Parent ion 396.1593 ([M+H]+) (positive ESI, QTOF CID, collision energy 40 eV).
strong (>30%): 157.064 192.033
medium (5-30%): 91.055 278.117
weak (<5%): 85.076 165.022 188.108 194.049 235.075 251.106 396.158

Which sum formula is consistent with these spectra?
C21H22ClN5O
Any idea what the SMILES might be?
c1ccccc1CC(=O)N1CCN(Cc2ccc(Cl)cc2-n2cncn2)CC1
Common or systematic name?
1-(4-{[4-chloro-2-(1H-1,2,4-triazol-1-yl)phenyl]methyl}piperazin-1-yl)-2-phenylethan-1-one
